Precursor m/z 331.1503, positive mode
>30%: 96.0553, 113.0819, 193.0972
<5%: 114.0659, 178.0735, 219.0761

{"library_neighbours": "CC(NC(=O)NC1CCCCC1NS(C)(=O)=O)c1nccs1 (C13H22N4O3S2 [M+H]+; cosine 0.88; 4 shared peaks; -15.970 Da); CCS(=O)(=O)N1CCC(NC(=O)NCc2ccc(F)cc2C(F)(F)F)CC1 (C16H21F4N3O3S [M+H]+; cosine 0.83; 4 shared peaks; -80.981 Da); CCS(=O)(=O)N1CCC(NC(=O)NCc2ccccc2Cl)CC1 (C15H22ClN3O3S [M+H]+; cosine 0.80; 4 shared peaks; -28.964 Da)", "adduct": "[M+H]+", "formula": "C15H18N6O3", "groups": "lactam; methoxy; urea; benzene ring", "smiles": "COc1cc2c(cc1NC(=O)NCc1cnn(C)n1)NC(=O)CC2", "instrument": "Orbitrap ID-X", "collision_energy": "NCE 20"}
